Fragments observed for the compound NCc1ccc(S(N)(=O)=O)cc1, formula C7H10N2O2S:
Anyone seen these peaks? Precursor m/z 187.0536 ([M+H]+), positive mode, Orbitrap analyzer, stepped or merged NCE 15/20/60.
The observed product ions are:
(187.054 7) = C7H11N2O2S+
(170.027 100) = C7H8NO2S+
(107.049 26)
(106.065 92) = C7H8N+
(95.049 12)
(79.054 13) = C6H7+
(63.985 22) = H2NOS+
